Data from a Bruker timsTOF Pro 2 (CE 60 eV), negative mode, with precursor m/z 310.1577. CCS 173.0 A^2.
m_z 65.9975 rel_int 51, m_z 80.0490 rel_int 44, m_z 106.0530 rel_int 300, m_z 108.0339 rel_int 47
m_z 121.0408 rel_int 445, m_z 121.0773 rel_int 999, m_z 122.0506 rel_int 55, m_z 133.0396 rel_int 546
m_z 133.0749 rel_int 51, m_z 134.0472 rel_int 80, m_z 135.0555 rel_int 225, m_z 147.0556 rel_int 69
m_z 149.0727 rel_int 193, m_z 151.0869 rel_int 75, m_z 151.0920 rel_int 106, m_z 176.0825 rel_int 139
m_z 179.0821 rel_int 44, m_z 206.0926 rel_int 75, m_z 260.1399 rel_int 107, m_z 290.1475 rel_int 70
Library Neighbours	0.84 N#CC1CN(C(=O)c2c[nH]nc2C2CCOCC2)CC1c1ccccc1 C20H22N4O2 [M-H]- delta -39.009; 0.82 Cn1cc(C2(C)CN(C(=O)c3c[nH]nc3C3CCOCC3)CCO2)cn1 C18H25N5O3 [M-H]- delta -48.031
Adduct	[M-H]-
Formula	C15H22FN3O3
Fragments	260.1399 C14H18N3O2-, 206.0926 C10H12N3O2-, 176.0825 C9H10N3O-, 135.0555 C7H7N2O-, 134.0472 C7H6N2O-, 133.0396 C7H5N2O-, 121.0773 C7H9N2-, 121.0408 C6H5N2O-
Smiles	O=C(c1c[nH]nc1C1CCOCC1)N1CCCC(F)(CO)C1
Name	{3-fluoro-1-[3-(oxan-4-yl)-1H-pyrazole-4-carbonyl]piperidin-3-yl}methanol
